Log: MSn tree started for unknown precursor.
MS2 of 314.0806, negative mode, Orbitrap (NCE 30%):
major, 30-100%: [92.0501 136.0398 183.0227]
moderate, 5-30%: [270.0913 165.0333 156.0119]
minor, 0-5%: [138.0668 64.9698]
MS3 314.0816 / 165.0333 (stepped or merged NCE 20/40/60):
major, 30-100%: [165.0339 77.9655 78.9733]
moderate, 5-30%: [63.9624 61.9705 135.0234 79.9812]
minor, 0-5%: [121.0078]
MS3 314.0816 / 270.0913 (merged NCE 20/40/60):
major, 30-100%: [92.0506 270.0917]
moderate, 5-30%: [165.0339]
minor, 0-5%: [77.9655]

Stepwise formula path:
C12H16N3O5S-, minus C8H7NO2 gives C4H9N2O3S-
C12H16N3O5S-, minus CO2 gives C11H16N3O3S-
Q: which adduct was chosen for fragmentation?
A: [M-H]-
Q: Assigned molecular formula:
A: C12H17N3O5S
Q: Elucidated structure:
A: O=C(O)c1cccc(CCNS(=O)(=O)N2CCOCC2)n1
